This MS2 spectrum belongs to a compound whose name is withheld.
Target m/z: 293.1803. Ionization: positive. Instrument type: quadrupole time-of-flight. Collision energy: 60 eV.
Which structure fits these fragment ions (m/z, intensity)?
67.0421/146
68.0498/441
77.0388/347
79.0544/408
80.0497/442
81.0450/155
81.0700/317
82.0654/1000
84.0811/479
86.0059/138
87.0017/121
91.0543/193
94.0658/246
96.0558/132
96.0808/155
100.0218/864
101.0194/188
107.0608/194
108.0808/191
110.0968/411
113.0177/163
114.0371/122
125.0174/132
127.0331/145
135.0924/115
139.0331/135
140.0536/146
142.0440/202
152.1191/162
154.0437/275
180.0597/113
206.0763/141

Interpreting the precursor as [M+H]+ gives M = 293.1803 - 1.0073, i.e. 292.1730 Da.
Accurate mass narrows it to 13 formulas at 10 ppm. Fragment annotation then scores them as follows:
C12H25FN4OS -1.0 ppm, 82%
C15H24N4S +2.9 ppm, 98%
C13H26FN2O2P +4.9 ppm, 71%
C12H22F2N4O2 +6.6 ppm, 82%
C17H25ClN2 +8.2 ppm, 67%
Only C15H24N4S explains m/z 87.0017, assigning it to C2H3N2S+; C12H22F2N4O2 does not.
Highest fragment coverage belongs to C15H24N4S, which deviates by +2.9 ppm and has RDBE 6.
Fragment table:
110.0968 C7H12N+, loss of C8H13N3S
84.0811 C5H10N+, loss of C10H15N3S
82.0654 C5H8N+, loss of C10H17N3S
80.0497 C5H6N+, loss of C10H19N3S
68.0498 C4H6N+, loss of C11H19N3S
Matched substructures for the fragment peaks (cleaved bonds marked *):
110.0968 *C1CCC(*)N1C(C)C
Pretty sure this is CC(C)N1C2CCC1CN(c1nc(C3CC3)ns1)CC2 - formula checks out as C15H24N4S.
